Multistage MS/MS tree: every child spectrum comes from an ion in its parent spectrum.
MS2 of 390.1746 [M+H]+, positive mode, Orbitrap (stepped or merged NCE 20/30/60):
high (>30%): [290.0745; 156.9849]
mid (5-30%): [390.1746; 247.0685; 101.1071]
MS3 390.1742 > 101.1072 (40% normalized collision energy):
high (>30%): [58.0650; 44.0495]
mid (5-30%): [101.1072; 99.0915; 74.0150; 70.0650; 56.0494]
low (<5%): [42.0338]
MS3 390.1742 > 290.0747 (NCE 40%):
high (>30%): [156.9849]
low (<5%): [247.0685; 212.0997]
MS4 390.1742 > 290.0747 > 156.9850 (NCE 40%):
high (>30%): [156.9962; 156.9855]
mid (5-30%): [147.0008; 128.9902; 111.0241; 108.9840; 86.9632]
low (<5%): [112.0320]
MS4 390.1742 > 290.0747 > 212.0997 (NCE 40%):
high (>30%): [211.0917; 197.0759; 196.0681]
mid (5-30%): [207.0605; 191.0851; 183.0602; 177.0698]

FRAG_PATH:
C21H26ClFN3O+ -(C16H13ClFNO)-> C5H13N2+
C21H26ClFN3O+ -(C5H12N2)-> C16H14ClFNO+ -(C9H11N)-> C7H3ClFO+
Formula	C21H25ClFN3O
Smiles	Cc1ccc(C(CNC(=O)c2c(F)cccc2Cl)N2CCN(C)CC2)cc1
